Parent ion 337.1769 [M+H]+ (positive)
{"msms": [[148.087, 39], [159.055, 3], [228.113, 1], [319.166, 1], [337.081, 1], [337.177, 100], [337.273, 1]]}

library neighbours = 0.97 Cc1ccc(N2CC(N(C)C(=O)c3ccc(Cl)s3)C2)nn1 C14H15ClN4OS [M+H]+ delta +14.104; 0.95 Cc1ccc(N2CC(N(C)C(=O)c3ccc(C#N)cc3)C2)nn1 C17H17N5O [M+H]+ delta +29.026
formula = C18H20N6O
smiles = Cc1ccc(N2CC(N(C)C(=O)c3nn(C)c4ccccc34)C2)nn1
instrument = Orbitrap ID-X
collision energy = NCE 20
